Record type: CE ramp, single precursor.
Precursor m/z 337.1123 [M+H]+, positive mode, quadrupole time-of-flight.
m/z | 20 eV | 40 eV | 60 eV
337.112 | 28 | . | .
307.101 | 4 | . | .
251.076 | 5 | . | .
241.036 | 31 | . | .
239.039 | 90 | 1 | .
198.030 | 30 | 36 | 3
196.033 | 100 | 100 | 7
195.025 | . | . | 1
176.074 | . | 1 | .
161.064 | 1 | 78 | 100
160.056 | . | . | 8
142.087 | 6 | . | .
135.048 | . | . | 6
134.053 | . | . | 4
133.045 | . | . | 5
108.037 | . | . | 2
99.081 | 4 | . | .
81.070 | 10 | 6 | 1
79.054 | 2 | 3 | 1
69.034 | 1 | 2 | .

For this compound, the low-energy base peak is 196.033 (C10H8ClFN+) and the high-energy base peak is 161.064 (C10H8FN+).
Q: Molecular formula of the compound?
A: C17H18ClFN2O2
Q: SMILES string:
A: C=CC1OCCC1C(=O)NCCc1c[nH]c2cc(F)c(Cl)cc12
